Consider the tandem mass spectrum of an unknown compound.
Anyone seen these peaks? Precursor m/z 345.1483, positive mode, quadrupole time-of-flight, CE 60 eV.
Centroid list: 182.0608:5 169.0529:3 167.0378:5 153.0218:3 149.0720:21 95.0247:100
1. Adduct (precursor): [M+H]+
2. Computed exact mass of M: 344.1404
3. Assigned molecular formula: C18H21ClN4O
4. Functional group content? amide; aniline nitrogen; benzene ring; pyrazole; aryl chloride
5. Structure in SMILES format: CN1CCCN(C(=O)c2cnn(C3CCC3)c2)c2cc(Cl)ccc21
